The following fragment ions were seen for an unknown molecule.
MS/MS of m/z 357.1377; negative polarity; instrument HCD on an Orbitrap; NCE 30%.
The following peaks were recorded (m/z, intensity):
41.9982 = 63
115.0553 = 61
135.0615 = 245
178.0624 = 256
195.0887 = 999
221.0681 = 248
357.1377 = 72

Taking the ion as [M-H]-, the neutral mass is 357.1377 + 1.0073 = 358.1450 Da.
Mass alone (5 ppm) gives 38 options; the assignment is C18H19FN4O3, error +2.4 ppm, RDBE 11.
Explained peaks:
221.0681 C9H9N4O3-, loss of C9H9F
195.0887 C8H11N4O2-, loss of C10H7FO
178.0624 C8H8N3O2-, loss of C10H10FNO
135.0615 C9H8F-, loss of C9H10N4O3
115.0553 C9H7-, loss of C9H11FN4O3
41.9982 CNO-, loss of C17H18FN3O2; cyanate
Give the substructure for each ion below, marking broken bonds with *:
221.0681 *C(=O)NC1CCN(c2cc(=O)[nH]c(=O)[nH]2)C1
195.0887 *NC1CCN(c2cc(=O)[nH]c(=O)[nH]2)C1
178.0624 *C1CCN(c2cc(=O)[nH]c(=O)[nH]2)C1
135.0615 *CC=Cc1ccccc1F
The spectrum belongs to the C18H19FN4O3 compound O=C(CC=Cc1ccccc1F)NC1CCN(c2cc(=O)[nH]c(=O)[nH]2)C1.
